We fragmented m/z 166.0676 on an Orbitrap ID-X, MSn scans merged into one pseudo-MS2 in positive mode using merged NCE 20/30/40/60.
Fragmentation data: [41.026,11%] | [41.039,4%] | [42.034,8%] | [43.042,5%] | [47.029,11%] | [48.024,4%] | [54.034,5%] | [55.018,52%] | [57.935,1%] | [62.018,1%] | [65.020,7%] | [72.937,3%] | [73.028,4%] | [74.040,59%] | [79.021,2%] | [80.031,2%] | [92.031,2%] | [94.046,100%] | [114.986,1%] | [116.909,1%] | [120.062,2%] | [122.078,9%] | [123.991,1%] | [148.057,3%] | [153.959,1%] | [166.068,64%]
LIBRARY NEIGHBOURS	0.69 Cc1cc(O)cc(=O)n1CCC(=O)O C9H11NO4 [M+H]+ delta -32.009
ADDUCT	[M+H]+
FORMULA	C6H9F2NO2
FRAGMENTS	122.078 C5H10F2N+, 94.046 C3H6F2N+, 74.040 C3H5FN+, 65.020 C2H3F2+, 55.018 C3H3O+, 47.029 C2H4F+, 42.034 C2H4N+, 41.026 C2H3N+
SMILES	O=C(O)C1CN(CC(F)F)C1
